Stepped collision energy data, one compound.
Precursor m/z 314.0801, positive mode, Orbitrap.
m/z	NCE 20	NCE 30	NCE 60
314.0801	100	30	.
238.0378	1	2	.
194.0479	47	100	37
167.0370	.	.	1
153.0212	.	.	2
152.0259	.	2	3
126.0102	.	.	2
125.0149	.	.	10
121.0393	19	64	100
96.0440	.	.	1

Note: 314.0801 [C15H13ClN5O+] is the top peak at low CE, replaced by 121.0393 [C6H5N2O+] once the energy is high.
Selected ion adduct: [M+H]+. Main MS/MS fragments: 194.0479 C9H9ClN3+, 121.0393 C6H5N2O+. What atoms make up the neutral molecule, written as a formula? C15H12ClN5O. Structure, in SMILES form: Cc1nc(C(=O)Nc2cccnc2)nn1-c1cccc(Cl)c1.
